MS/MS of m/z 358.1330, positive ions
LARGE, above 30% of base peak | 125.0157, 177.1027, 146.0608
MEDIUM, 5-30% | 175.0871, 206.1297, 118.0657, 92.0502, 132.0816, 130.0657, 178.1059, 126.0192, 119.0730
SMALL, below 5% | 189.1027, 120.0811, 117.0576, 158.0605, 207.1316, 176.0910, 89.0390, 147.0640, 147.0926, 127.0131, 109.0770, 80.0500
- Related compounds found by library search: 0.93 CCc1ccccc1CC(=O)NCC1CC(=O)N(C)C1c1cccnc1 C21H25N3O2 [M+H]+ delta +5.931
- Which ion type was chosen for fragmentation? [M+H]+
- Neutral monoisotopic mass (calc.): 357.1244
- What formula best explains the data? C19H20ClN3O2
- Product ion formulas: 206.1297 C11H16N3O+; 177.1027 C10H13N2O+; 175.0871 C10H11N2O+; 146.0608 C9H8NO+; 125.0157 C7H6Cl+
- SMILES: CN1C(=O)CC(CNC(=O)Cc2ccccc2Cl)C1c1cccnc1
- Instrument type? Bruker timsTOF Pro 2
- Collision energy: 40 eV
- CCS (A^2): 182.7
